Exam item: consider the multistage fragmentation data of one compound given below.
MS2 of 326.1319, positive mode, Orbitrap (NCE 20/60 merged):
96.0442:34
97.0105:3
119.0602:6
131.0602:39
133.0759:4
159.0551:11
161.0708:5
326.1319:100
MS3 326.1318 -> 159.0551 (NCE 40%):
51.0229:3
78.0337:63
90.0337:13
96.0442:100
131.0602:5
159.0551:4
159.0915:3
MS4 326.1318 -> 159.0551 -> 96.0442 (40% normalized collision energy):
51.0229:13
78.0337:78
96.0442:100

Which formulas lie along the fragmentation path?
C18H20N3OS+ -(C9H13NS)-> C9H7N2O+ -(C4HN)-> C5H6NO+
1. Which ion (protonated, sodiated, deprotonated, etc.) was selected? [M+H]+
2. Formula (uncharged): C18H19N3OS
3. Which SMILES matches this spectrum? Cc1nc2ccccn2c1C(=O)N1CCC(c2cccs2)CC1
